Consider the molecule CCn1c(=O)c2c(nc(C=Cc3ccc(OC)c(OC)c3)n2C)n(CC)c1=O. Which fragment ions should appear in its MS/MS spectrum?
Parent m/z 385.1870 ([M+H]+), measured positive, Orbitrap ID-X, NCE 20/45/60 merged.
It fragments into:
385.1877  100 C20H25N4O4+
97.0757  62
314.1506  36
190.0865  25
69.0445  24
357.1563  19 C18H21N4O4+
270.1246  13
286.1194  12
